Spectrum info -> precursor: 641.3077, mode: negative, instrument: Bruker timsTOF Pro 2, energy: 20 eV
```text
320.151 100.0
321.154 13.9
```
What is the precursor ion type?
[2M-H]-
Monoisotopic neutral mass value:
321.1576
MolecularFormula:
C17H23NO5
Write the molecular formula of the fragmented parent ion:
C34H45N2O10-
